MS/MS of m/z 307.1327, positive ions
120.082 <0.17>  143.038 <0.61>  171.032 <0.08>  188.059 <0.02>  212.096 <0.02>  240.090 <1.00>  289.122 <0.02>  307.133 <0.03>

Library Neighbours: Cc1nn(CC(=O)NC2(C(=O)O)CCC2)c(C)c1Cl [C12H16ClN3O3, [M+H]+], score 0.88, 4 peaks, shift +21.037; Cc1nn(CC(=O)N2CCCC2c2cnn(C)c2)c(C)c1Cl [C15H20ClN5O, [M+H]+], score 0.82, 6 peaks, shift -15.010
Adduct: [M+H]+
Candidate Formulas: C12H22N2O5S (+1.6 ppm), C15H19ClN4O (+2.2 ppm), C13H23O6P (+7.2 ppm); 42 CHNOPSFCl formulas within 10 ppm
Formula: C15H19ClN4O
Fragments: 240.090 C11H15ClN3O+; 143.038 C6H8ClN2+; 120.082 C8H10N+
Rdbe: 8
Smiles: Cc1nn(CC(=O)N2CCCC2c2ccc[nH]2)c(C)c1Cl
Instrument: Bruker timsTOF Pro 2
Collision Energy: 20 eV
Ccs: 169.6
